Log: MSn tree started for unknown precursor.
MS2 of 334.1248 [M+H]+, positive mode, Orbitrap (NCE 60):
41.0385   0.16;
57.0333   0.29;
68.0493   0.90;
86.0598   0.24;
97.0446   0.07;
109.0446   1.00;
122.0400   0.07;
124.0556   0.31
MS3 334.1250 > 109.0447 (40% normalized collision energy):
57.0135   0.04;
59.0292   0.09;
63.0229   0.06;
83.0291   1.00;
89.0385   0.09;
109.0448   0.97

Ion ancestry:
C18H18F2NO3+ -(C11H12FNO3)-> C7H6F+
FORMULA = C18H17F2NO3
SMILES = c1(C2OCC3(CO)COC(c4ccc(F)cc4)N23)ccc(F)cc1
